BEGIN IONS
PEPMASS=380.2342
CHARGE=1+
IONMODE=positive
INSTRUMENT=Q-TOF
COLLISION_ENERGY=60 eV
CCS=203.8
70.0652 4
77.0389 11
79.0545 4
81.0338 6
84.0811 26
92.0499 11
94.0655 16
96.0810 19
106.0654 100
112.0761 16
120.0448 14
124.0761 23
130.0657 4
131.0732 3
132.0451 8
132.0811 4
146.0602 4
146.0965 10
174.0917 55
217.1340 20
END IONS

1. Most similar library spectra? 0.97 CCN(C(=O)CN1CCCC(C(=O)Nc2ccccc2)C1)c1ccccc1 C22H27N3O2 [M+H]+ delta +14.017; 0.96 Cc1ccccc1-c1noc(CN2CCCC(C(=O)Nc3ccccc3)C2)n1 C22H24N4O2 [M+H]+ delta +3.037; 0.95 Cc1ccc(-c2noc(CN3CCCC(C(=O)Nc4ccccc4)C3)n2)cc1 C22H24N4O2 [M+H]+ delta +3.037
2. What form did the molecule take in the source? [M+H]+
3. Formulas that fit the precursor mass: C10H28F3N9O3 (+0.5 ppm), C23H29N3O2 (+2.5 ppm), C16H26FN9O (+6.6 ppm); 35 CHNOPSFCl formulas within 10 ppm
4. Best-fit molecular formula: C23H29N3O2
5. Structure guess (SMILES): CC(C)N(C(=O)CN1CCCC(C(=O)Nc2ccccc2)C1)c1ccccc1
